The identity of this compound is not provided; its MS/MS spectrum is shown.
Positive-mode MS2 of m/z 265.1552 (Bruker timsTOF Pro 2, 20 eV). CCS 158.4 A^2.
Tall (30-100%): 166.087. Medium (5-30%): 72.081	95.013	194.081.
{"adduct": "[M+H]+", "formula": "C14H20N2O3", "smiles": "CC(C)C(NC(=O)c1ccco1)C(=O)N1CCCC1"}
